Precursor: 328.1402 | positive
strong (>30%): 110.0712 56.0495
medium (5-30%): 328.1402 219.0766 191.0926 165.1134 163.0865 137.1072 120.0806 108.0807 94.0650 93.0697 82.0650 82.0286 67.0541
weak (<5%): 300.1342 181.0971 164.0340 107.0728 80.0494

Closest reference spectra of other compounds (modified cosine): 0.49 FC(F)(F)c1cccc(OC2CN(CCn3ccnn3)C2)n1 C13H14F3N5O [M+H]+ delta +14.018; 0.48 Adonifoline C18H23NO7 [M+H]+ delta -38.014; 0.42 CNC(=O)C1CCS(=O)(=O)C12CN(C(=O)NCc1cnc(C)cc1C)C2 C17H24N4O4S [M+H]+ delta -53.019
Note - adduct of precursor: [M+H]+
Candidate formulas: C12H22FNO8 (-0.1 ppm), C16H17N5O3 (-0.7 ppm), C16H20ClF2N3 (+4.7 ppm); 21 CHNOPSFCl formulas within 5 ppm
Empirical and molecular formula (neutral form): C16H17N5O3
Give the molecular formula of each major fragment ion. 219.0766 C11H11N2O3+, 191.0926 C9H11N4O+, 165.1134 C8H13N4+, 163.0865 C9H11N2O+, 110.0712 C5H8N3+, 94.0650 C6H8N+, 82.0286 C4H4NO+, 56.0495 C3H6N+
Suggested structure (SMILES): O=C(Nc1ccc2c(c1)OCO2)N1CC(n2cc(C3CC3)nn2)C1
Which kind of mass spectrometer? Orbitrap ID-X
CE: NCE 20
